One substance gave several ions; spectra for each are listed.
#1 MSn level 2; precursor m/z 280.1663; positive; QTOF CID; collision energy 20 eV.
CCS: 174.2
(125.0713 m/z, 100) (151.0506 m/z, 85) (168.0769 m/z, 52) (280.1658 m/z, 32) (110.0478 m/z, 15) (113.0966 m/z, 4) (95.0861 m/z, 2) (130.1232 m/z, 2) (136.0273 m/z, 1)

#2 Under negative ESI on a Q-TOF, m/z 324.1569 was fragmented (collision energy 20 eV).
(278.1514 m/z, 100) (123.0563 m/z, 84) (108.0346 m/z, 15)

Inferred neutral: 279.1590 from 280.1663 as [M+H]+, 279.1587 from 324.1569 as [M+HCOO]-
Formula	C14H21N3O3
Fragments	from the [M+H]+ precursor, 168.0769 C7H10N3O2+, 151.0506 C7H7N2O2+, 125.0713 C6H9N2O+, 113.0966 C7H13O+, 110.0478 C5H6N2O+
Smiles	CCC1(NC(=O)Nc2cccnc2OC)CCOCC1
Name	3-(4-ethyloxan-4-yl)-1-(2-methoxypyridin-3-yl)urea
